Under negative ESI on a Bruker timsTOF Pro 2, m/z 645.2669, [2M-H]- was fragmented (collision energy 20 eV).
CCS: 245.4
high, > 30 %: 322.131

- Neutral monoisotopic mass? 323.1369
- What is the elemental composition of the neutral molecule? C16H21NO6
- MS2 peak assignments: 322.131 C16H20NO6-
